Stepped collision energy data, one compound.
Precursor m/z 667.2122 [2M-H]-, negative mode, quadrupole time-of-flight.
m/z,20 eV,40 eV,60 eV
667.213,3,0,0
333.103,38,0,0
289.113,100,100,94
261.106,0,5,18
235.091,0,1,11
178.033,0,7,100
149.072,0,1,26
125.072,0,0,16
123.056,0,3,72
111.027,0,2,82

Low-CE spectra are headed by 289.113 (C14H17N4OS-); high-CE spectra are headed by 178.033 (C9H8NOS-).
Elemental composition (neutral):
C15H18N4O3S
What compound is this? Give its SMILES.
CCc1ccsc1C(=O)N1CCCC(n2cc(C(=O)O)nn2)C1
Q: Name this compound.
1-[1-(3-ethylthiophene-2-carbonyl)piperidin-3-yl]-1H-1,2,3-triazole-4-carboxylic acid
